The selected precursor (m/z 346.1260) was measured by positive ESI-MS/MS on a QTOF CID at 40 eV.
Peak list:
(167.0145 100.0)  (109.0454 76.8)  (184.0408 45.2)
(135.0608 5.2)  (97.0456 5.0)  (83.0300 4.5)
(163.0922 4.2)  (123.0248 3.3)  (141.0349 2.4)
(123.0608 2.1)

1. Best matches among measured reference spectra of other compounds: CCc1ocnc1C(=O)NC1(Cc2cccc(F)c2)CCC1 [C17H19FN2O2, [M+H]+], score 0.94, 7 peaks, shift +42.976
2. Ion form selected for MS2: [M+H]+
3. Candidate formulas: C16H18F3NO4 (-0.2 ppm), C19H17F2NO3 (+3.1 ppm), C17H19F4NS (+3.7 ppm), C10H23N3O8S (-5.4 ppm); 70 CHNOPSFCl formulas within 10 ppm
4. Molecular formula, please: C19H17F2NO3
5. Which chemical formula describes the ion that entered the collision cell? C19H18F2NO3+
6. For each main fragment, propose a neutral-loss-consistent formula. 184.0408 C8H7FNO3+, 167.0145 C8H4FO3+, 135.0608 C9H8F+
7. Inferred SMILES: O=C(O)c1ccc(C(=O)NC2(Cc3cccc(F)c3)CCC2)c(F)c1
8. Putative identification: 3-fluoro-4-({1-[(3-fluorophenyl)methyl]cyclobutyl}carbamoyl)benzoic acid
